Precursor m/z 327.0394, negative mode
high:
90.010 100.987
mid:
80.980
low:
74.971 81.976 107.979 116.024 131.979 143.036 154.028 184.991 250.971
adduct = [M-H]-
neutral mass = 328.0464
formula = C12H13FN4O2S2
fragments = 100.987 C4H2FS-, 90.010 C4N3-, 80.980 C4HS-
name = N-(1-tert-butyl-4-cyano-1H-pyrazol-3-yl)-3-fluorothiophene-2-sulfonamide
smiles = CC(C)(C)n1cc(C#N)c(NS(=O)(=O)c2sccc2F)n1
instrument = Bruker timsTOF Pro 2
collision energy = 60 eV
ccs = 171.5
